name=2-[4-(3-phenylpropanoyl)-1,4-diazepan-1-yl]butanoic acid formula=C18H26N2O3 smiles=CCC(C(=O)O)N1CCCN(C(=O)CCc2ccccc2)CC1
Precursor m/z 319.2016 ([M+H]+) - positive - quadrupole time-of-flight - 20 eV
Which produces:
105.071 ... 3% [C8H9+], 130.087 ... 6% [C6H12NO2+], 141.139 ... 9% [C8H17N2+], 142.087 ... 3% [C7H12NO2+], 144.103 ... 2% [C7H14NO2+], 187.145 ... 36% [C9H19N2O2+], 190.123 ... 33% [C12H16NO+], 202.123 ... 4% [C13H16NO+], 216.139 ... 3% [C14H18NO+], 273.197 ... 59% [C17H25N2O+], 276.161 ... 5% [C16H22NO3+], 319.203 ... 100% [C18H27N2O3+]
